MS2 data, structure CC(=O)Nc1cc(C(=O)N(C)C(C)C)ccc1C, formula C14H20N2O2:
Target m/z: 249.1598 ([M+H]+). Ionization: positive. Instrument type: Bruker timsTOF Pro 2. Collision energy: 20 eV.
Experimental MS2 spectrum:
# dominant
176.071 [C10H10NO2+] 207.114 [C11H15N2O2+] 249.161 [C14H21N2O2+]
# intermediate
150.092 [C9H12NO+]
# minor
148.077 [C9H10NO+] 189.103 [C11H13N2O+]
CCS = 159.5
